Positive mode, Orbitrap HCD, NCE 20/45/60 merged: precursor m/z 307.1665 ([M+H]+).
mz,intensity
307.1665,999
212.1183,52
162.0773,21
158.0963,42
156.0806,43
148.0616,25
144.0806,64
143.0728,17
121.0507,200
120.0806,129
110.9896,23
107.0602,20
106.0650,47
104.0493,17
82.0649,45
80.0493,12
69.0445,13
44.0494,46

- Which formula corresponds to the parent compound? C17H18N6
- SMILES: c1ccc(N2CC3CN(c4ccc5nncn5n4)CC3C2)cc1
